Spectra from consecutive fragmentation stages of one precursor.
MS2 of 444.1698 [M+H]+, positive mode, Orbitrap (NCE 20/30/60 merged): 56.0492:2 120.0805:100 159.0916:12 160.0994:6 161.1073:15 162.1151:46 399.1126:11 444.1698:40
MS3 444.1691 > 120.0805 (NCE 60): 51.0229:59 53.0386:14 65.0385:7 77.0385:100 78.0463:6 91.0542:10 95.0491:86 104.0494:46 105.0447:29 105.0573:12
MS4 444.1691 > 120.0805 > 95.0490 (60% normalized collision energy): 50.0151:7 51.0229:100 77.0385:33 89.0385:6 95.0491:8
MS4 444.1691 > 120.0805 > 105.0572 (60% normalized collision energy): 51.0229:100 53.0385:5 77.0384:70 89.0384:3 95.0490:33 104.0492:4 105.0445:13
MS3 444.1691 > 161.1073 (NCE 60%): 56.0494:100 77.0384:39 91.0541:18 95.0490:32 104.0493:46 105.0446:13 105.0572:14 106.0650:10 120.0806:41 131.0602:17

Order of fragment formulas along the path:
C21H26N5O4S+ -(C13H16N4O4S)-> C8H10N+ -(CH3)-> C7H7N+
C21H26N5O4S+ -(C11H13N3O4S)-> C10H13N2+
Molecular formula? C21H25N5O4S. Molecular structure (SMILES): Cc1oc(-c2[nH]ncc2C(=O)N(C)C)cc1S(=O)(=O)N1CCN(c2ccccc2)CC1. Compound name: N,N-DIMETHYL-5-{5-METHYL-4-[(4-PHENYLPIPERAZIN-1-YL)SULFONYL]FURAN-2-YL}-1H-PYRAZOLE-4-CARBOXAMIDE.
